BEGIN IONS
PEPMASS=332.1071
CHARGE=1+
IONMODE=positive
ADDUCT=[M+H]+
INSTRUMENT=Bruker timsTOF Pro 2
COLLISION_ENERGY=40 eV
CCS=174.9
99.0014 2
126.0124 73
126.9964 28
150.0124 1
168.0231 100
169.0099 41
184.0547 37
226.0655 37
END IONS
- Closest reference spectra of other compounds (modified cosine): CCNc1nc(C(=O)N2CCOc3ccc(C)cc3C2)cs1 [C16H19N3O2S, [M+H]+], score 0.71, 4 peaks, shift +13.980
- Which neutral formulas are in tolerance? C24H13NO (+0.3 ppm), C16H17N3O3S (+2.3 ppm), C14H19F2N3S2 (+3.0 ppm), C8H13F4N7O3 (-5.4 ppm), C12H23ClFNO4S (-6.7 ppm); 67 CHNOPSFCl formulas within 10 ppm
- Molecular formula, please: C16H17N3O3S
- Key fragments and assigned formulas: 184.0547 C7H10N3OS+, 168.0231 C6H6N3OS+, 126.0124 C4H4N3S+
- Any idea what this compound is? N-[4-(3-methyl-2,3,4,5-tetrahydro-1,4-benzoxazepine-4-carbonyl)-1,3-thiazol-2-yl]acetamide
- Predicted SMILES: CC(=O)Nc1nc(C(=O)N2Cc3ccccc3OCC2C)cs1
